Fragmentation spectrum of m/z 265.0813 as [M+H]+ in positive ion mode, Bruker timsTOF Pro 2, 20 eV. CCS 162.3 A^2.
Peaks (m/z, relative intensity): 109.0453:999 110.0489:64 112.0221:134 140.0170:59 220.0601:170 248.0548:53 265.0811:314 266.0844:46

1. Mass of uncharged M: 264.0733
2. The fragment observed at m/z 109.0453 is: C7H6F+
3. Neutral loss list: H3N (ammonia) to 248.0548
4. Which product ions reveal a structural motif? 109.0453 = fluorobenzyl
5. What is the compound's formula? C13H13FN2OS
6. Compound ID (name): N-[(4-fluorophenyl)methyl]-2-(2-methyl-1,3-thiazol-4-yl)acetamide
7. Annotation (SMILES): Cc1nc(CC(=O)NCc2ccc(F)cc2)cs1
